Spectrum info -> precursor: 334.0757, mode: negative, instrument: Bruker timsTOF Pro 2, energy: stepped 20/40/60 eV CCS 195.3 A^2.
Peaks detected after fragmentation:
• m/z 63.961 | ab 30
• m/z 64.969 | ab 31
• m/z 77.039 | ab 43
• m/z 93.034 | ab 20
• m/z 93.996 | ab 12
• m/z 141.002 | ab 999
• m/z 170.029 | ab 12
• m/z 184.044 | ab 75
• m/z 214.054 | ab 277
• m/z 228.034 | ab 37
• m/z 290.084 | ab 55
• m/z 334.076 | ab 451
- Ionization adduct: [M-H]-
- Losses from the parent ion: CO2 (carbon dioxide) to 290.084
- Which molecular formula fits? C16H17NO5S
- Annotated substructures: carboxylic acid, methoxy, sulfonamide, benzene ring
- 2D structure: COc1ccccc1CN(C)S(=O)(=O)c1cccc(C(=O)O)c1
